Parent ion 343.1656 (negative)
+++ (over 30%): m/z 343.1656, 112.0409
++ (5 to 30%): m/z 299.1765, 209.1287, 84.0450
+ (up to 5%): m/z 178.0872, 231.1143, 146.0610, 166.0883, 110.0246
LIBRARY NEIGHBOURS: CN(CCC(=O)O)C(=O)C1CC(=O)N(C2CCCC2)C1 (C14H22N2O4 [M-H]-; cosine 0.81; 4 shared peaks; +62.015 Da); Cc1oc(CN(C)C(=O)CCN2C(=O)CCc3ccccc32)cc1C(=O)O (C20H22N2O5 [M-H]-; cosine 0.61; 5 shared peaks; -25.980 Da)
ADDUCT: [M-H]-
CANDIDATE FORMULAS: C14H25ClN6O2 (+0.4 ppm), C19H24N2O4 (-2.1 ppm), C17H23F3N2O2 (+5.0 ppm), C22H23F3 (-6.7 ppm), C14H24N4O6 (+9.6 ppm); 50 CHNOPSFCl formulas within 10 ppm
FORMULA: C19H24N2O4
PRECURSOR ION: C19H23N2O4-
FRAGMENTS: 299.1765 C18H23N2O2-, 209.1287 C11H17N2O2-, 178.0872 C10H12NO2-, 112.0409 C5H6NO2-, 84.0450 C4H6NO-
NEUTRAL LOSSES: CO2 (carbon dioxide) to 299.1765
RDBE: 9
SMILES: CN(Cc1ccc(C(=O)O)cc1)C(=O)C1CC(=O)N(C2CCCC2)C1
INSTRUMENT: Bruker timsTOF Pro 2
COLLISION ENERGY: stepped 20/40/60 eV
CCS: 198.5
